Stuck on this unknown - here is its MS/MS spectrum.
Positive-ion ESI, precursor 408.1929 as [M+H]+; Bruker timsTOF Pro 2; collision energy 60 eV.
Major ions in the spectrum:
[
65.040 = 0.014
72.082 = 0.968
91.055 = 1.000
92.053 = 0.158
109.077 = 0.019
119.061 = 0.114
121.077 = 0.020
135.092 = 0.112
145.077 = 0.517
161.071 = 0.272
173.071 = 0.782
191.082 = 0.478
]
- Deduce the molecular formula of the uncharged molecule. C23H25N3O4
- What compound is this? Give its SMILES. Cc1ccc2nc(COC(=O)C(NC(=O)Cc3ccccc3)C(C)C)cc(=O)n2c1
